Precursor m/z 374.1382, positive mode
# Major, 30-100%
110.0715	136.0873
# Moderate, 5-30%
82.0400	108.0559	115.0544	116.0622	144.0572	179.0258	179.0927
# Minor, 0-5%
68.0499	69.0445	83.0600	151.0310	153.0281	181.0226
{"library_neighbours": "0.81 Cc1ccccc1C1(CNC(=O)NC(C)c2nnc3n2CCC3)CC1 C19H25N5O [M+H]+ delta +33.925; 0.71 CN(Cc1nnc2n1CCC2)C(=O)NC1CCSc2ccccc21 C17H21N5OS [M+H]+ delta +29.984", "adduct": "[M+H]+", "formula": "C18H20ClN5O2", "precursor_ion": "C18H21ClN5O2+", "smiles": "CC(NC(=O)NC(C)c1nnc2n1CCC2)c1cc2cc(Cl)ccc2o1", "instrument": "Bruker timsTOF Pro 2", "collision_energy": "60 eV", "ccs": "184.4"}
